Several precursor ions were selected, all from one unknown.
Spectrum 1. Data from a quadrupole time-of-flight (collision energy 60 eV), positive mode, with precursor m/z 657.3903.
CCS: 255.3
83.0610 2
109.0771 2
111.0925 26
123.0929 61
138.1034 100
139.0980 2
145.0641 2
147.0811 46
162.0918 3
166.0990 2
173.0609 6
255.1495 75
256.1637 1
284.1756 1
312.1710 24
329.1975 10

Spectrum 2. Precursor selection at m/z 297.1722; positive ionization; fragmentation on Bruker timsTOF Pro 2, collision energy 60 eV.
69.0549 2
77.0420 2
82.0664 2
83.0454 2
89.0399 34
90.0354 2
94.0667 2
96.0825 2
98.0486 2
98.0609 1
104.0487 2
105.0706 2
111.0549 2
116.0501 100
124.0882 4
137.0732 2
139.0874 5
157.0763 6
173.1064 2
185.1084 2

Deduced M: 328.1915 from 657.3903 as [2M+H]+; 328.1911 from 297.1722 as [M+H-CH3OH]+.
Question: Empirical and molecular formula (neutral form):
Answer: C18H24N4O2
Question: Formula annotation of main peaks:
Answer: from the [M+H-CH3OH]+ precursor, 157.0763 C10H9N2+, 124.0882 C6H10N3+, 116.0501 C8H6N+, 89.0399 C7H5+
Question: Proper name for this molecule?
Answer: 1-amino-N-[(3-ethyl-1-methyl-1H-pyrazol-4-yl)methyl]-4-methoxy-2,3-dihydro-1H-indene-1-carboxamide
Question: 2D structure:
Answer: CCc1nn(C)cc1CNC(=O)C1(N)CCc2c(OC)cccc21
